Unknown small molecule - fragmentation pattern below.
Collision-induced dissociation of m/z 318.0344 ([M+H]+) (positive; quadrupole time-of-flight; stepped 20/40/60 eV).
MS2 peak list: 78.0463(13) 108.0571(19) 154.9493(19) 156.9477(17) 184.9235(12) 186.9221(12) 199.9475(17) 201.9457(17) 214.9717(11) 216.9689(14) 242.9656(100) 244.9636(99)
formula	C12H16BrNO4
smiles	COc1cc(C(=O)NCCCO)cc(OC)c1Br
